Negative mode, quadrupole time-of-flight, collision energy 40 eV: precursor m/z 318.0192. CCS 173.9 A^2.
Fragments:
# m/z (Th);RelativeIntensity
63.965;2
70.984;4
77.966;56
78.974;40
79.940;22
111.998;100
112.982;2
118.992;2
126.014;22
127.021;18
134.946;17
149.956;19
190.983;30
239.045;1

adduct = [M-H]-
formula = C11H11F2N3O2S2
smiles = CN(Cc1ccc(F)c(F)c1)c1ncc(S(N)(=O)=O)s1
name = 2-{[(3,4-difluorophenyl)methyl](methyl)amino}-1,3-thiazole-5-sulfonamide
